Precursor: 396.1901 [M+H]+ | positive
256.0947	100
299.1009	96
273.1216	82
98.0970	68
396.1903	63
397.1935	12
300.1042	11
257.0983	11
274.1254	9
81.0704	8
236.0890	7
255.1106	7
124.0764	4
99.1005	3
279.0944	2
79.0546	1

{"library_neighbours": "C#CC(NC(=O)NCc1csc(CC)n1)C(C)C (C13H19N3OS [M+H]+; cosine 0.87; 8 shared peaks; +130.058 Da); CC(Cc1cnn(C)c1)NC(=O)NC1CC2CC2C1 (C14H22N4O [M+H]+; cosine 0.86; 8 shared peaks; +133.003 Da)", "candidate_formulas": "C13H24F3N9S (+0.2 ppm), C16H34N3O2PS2 (-0.5 ppm), C20H24F3N3O2 (+1.9 ppm); 84 CHNOPSFCl formulas within 10 ppm", "formula": "C20H24F3N3O2", "smiles": "CC12CC(CN1C(=O)NC(CN1CCCC1=O)c1cccc(C(F)(F)F)c1)C2", "instrument": "Bruker timsTOF Pro 2", "collision_energy": "20 eV", "ccs": "192.5"}
